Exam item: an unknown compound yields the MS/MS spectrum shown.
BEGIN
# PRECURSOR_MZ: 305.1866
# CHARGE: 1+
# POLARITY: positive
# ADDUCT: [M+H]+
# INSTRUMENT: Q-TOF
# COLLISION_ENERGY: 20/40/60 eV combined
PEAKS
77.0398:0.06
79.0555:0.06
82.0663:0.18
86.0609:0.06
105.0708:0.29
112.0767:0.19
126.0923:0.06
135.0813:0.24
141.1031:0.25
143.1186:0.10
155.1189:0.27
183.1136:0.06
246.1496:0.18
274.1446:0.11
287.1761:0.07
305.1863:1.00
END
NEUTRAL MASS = 304.1787
FORMULA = C17H24N2O3
RDBE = 7
SMILES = CNC(=O)C1CCN(C(=O)COc2cccc(C)c2C)CC1
